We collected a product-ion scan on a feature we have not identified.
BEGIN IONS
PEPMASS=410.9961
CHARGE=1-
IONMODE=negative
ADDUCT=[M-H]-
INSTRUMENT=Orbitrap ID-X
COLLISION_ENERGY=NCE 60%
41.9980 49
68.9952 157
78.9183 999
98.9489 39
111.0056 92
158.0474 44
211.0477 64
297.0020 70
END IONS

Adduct [M-H]- -> M = 410.9961 + 1.0073 = 412.0034 Da
Allowing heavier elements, C17H12BrF3N2O2 fits at -0.1 ppm (RDBE 11).
Explaining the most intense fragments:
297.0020 C15H10BrN2-, loss of C2HF3O2
78.9183 Br-, loss of C17H11F3N2O2; bromide
68.9952 CF3-, loss of C16H11BrN2O2
41.9980 CNO-, loss of C16H11BrF3NO; cyanate
The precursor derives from 1-benzoyl-3-(3-bromophenyl)-5-(trifluoromethyl)-4,5-dihydro-1H-pyrazol-5-ol (C17H12BrF3N2O2), SMILES N1(C(=O)c2ccccc2)N=C(c2cccc(Br)c2)CC1(O)C(F)(F)F.
